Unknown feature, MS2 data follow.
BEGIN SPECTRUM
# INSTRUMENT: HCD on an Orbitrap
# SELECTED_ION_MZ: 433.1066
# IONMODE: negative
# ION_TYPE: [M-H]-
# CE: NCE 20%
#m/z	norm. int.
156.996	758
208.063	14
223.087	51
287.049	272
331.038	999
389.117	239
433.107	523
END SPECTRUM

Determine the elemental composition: C20H22N2O7S
What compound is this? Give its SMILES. CC(C)(C)C(=O)Oc1ccc(S(=O)(=O)Nc2ccccc2C(=O)NCC(=O)O)cc1
Title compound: Sivelestat
